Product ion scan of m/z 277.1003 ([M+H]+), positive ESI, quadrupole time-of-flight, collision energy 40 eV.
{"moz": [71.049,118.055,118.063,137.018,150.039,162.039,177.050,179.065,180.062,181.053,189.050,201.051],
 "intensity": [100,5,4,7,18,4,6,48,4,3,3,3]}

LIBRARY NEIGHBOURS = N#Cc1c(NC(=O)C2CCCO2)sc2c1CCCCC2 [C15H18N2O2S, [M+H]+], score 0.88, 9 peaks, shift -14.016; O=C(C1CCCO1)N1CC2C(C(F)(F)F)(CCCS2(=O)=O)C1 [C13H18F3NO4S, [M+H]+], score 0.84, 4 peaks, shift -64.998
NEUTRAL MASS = 276.0932
FORMULA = C14H16N2O2S
RDBE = 8
SMILES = N#Cc1c(NC(=O)C2CCCO2)sc2c1CCCC2
